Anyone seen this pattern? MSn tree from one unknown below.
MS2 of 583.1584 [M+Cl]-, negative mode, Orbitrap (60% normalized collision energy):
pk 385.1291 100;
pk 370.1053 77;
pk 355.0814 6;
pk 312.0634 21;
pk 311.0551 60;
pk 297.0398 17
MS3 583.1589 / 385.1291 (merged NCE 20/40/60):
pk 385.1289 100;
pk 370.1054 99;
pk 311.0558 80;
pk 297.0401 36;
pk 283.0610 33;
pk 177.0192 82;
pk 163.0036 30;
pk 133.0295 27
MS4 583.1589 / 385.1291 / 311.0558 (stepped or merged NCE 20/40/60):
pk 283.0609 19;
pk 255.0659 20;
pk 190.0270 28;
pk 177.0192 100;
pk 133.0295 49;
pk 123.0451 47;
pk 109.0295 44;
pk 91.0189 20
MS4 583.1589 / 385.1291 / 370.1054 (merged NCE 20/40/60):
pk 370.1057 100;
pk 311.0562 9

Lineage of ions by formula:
C27H32ClO12-, minus C6H11ClO5 gives C21H21O7-, minus C4H10O gives C17H11O6-
C27H32ClO12-, minus C6H11ClO5 gives C21H21O7-, minus CH3 gives C20H18O7-
1. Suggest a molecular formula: C27H32O12
2. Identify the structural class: Phenylpropanoids and polyketides / Flavonoids
3. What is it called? Maohuoside A
4. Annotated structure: COc1ccc(-c2oc3c(CCC(C)(C)O)c(OC4OC(CO)C(O)C(O)C4O)cc(O)c3c(=O)c2O)cc1
